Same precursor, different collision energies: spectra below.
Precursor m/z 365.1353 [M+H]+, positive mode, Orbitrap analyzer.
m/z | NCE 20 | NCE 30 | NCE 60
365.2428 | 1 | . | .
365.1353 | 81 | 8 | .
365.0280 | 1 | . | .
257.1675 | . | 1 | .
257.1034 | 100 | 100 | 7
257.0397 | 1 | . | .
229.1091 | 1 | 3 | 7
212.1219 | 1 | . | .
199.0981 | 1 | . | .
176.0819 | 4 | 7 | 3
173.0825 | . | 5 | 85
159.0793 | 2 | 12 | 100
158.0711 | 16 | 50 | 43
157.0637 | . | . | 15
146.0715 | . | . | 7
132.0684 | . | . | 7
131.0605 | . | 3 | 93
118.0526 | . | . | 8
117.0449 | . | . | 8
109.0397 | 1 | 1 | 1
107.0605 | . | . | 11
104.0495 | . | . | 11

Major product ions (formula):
173.0825 C9H9N4+, 158.0711 C9H8N3+, 131.0605 C8H7N2+, 107.0605 C6H7N2+
Empirical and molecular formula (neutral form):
C18H16N6O3
Predicted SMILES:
c1cc(CNC(=O)CCc2nc(-c3ccco3)no2)cc(-n2ccnc2)n1
